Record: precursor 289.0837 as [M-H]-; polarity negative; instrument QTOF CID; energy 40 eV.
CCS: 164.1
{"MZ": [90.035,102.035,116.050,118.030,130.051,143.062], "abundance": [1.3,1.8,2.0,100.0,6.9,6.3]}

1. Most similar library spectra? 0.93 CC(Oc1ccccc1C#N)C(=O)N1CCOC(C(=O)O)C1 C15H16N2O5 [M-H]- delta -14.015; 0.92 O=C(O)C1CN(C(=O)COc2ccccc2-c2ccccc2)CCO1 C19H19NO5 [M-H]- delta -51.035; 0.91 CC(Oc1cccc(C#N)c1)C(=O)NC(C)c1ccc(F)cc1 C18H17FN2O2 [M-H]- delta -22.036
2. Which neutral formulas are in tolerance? C20H12F2 (+0.9 ppm), C14H14N2O5 (+2.4 ppm), C7H12ClFN10 (-3.2 ppm), C7H17ClF2N6S (+6.1 ppm), C15H15FN2OS (+7.1 ppm); 45 CHNOPSFCl formulas within 10 ppm
3. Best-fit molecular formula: C14H14N2O5
4. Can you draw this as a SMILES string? N#Cc1ccc(OCC(=O)N2CCOC(C(=O)O)C2)cc1
